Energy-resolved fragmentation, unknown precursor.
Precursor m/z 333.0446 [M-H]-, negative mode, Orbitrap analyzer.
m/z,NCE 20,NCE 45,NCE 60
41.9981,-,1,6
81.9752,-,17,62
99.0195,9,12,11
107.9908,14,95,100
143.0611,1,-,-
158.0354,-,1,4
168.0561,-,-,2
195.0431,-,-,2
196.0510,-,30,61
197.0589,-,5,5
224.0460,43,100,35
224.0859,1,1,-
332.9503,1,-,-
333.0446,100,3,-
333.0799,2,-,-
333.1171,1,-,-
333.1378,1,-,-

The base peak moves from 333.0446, C17H9N4O2S-, at the lowest energy to 107.9908, C5H2NS-, at the highest.
Question: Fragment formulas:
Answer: 224.0460 C12H6N3O2-; 196.0510 C11H6N3O-; 107.9908 C5H2NS-
Question: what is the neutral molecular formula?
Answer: C17H10N4O2S
Question: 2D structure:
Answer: [nH]1c(-c2ccco2)nc2ccc(NC(=O)c3sccc3C#N)cc12
